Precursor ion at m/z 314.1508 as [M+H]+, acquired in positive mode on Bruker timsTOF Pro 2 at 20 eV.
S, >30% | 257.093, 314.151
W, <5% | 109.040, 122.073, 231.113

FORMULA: C17H19N3O3
GROUPS: methoxy, urea, benzene ring, pyridine
SMILES: C(=C)CNC(=O)Nc1ccc(Oc2ccc(C)cc2OC)nc1
